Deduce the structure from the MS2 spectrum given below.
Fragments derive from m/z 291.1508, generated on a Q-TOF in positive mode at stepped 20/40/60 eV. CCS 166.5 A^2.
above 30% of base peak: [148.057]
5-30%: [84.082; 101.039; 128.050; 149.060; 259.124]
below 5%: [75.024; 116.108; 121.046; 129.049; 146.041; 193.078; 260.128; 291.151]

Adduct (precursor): [M+H]+. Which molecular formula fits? C16H19FN2O2. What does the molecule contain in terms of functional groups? amide, methoxy, benzene ring, indole, aryl fluoride. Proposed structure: COCC1CCC1NC(=O)Cc1c[nH]c2cc(F)ccc12.
